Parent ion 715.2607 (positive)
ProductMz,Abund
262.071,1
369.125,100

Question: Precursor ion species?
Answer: [2M+Na]+
Question: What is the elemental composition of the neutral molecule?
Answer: C18H22N2O3S
Question: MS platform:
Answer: Bruker timsTOF Pro 2
Question: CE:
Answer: 40 eV
Question: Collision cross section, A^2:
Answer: 254.6
